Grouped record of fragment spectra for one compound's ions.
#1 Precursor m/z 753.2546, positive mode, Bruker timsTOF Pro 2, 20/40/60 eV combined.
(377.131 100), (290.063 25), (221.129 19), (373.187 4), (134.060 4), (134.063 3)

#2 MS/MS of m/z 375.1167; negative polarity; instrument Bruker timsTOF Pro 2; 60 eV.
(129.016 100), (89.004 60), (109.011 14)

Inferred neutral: 376.1237 from 753.2546 as [2M+H]+, 376.1240 from 375.1167 as [M-H]-
formula	C19H18F2N2O4
fragments	from the [2M+H]+ precursor, 377.131 C19H19F2N2O4+, 290.063 C15H10F2NO3+, 221.129 C12H17N2O2+, 134.060 C8H8NO+
smiles	Cc1c(NC(=O)c2c(O)cc(F)cc2F)cccc1C(=O)N1CCOCC1
